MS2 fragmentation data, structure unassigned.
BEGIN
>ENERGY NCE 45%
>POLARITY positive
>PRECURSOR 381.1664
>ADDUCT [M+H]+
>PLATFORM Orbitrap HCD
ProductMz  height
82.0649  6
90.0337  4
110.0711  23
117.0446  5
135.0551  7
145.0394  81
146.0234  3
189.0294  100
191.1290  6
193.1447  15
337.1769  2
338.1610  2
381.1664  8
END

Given [M+H]+, one obtains M = 381.1664 - 1.0073 = 380.1591 Da.
There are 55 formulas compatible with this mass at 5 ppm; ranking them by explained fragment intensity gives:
C19H20N6O3 -1.5 ppm, 100%
C18H24N2O7 +2.0 ppm, 81%
C10H22FN10O3P -1.8 ppm, 67%
C14H23F3N6OS -3.9 ppm, 66%
C11H22ClFN10O2 -2.2 ppm, 65%
Anyone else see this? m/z 110.0711 fits C5H8N3+ from C19H20N6O3 but nothing from C18H24N2O7.
Assigned: C19H20N6O3; ppm error -1.5; rings + double bonds 13.
Major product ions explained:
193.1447 C10H17N4+, loss of C9H4N2O3
191.1290 C10H15N4+, loss of C9H6N2O3
189.0294 C9H5N2O3+, loss of C10H16N4
145.0394 C8H5N2O+, loss of C11H16N4O2
135.0551 C7H7N2O+, loss of C12H14N4O2
117.0446 C7H5N2+, loss of C12H16N4O3
110.0711 C5H8N3+, loss of C14H13N3O3
90.0337 C6H4N+, loss of C13H17N5O3
82.0649 C5H8N+, loss of C14H13N5O3
Annotated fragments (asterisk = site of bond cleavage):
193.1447 *N1CCC(c2nnc3n2CCC3)CC1
191.1290 *N1CCC(c2nnc3n2CCC3)CC1
189.0294 *C(=O)c1cccc(-c2noc(=O)[nH]2)c1
110.0711 *c1nnc2n1CCC2
The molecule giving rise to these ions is O=C(c1cccc(-c2noc(=O)[nH]2)c1)N1CCC(c2nnc3n2CCC3)CC1 (C19H20N6O3).
